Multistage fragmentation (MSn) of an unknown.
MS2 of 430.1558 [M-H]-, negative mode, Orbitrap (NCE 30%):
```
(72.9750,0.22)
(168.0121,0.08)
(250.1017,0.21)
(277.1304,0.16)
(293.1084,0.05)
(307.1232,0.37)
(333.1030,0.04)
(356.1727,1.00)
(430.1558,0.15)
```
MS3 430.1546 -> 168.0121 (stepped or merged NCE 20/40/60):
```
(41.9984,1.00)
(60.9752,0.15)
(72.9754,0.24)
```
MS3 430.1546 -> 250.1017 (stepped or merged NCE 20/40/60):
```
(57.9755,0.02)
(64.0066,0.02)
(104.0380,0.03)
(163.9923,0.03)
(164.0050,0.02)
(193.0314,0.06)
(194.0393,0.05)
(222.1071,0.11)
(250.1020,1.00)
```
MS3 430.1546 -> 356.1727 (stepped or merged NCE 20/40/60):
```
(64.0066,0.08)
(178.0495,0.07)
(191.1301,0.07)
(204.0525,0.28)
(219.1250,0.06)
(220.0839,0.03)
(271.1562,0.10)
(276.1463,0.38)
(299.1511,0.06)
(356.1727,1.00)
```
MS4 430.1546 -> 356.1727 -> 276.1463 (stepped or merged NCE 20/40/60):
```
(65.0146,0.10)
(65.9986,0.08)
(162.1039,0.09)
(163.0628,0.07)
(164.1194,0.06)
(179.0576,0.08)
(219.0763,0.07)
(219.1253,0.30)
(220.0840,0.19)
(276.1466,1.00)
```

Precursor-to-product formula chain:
C20H24N5O4S- -(C13H18N4O2)-> C7H6NO2S-
{"formula": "C20H25N5O4S", "smiles": "Cn1c(=O)c2c(SCC(=O)NCc3ccco3)nc(CC(C)(C)C)nc2n(C)c1=O"}
